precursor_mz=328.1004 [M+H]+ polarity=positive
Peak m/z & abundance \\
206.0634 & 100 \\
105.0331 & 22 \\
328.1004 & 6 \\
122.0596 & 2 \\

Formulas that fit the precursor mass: C18H17NO3S (+0.6 ppm), C10H21N3O5S2 (+2.6 ppm), C13H24Cl2NO2P (+2.9 ppm), C8H18FN7O2S2 (-5.0 ppm); 32 CHNOPSFCl formulas within 5 ppm
Suggest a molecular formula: C18H17NO3S
Signature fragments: 105.0331 = benzoyl
What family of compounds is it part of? Benzene and substituted derivatives
Structure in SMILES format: O=C(NC1CSCC1OC(=O)c1ccccc1)c1ccccc1
Give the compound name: 4-(benzoylamino)tetrahydro-3-thienyl benzoate
Instrument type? Orbitrap ID-X
Which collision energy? 15% (normalized)
